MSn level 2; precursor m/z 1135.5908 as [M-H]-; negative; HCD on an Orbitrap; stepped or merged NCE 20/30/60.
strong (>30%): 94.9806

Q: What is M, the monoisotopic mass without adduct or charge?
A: 1136.5979
Q: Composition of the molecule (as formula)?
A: C55H92O24
Q: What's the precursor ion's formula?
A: C55H91O24-
